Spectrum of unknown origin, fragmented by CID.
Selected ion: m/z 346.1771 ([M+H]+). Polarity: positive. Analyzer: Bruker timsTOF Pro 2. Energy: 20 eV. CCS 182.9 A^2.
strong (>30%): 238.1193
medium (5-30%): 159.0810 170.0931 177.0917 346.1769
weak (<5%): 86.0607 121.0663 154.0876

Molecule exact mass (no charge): 345.1689
Write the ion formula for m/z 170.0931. C7H12N3O2+
Candidate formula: C18H23N3O4
Functional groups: amide, alcohol, benzene ring, pyrrolidine
Annotation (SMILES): Cc1noc(C2CC(O)CN2C(=O)CCCOc2ccccc2C)n1
Title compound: 1-[(2R,4R)-4-hydroxy-2-(3-methyl-1,2,4-oxadiazol-5-yl)pyrrolidin-1-yl]-4-(2-methylphenoxy)butan-1-one
